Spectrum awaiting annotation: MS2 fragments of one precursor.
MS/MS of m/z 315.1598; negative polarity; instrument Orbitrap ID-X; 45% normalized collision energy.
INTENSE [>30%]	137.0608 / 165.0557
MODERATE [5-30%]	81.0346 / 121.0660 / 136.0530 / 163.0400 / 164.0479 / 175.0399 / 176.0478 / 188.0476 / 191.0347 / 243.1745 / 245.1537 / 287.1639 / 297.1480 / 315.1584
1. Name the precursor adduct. [M-H]-
2. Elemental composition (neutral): C19H24O4
3. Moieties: ketone; aldehyde; phenol; benzene ring
4. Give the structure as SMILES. c1(O)c(C)c(O)cc(CC(=O)C=CC(C)=CC(C)CC)c1C=O
5. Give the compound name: 6-[(3E,5E,7S)-5,7-dimethyl-2-oxonona-3,5-dienyl]-2,4-dihydroxy-3-methylbenzaldehyde
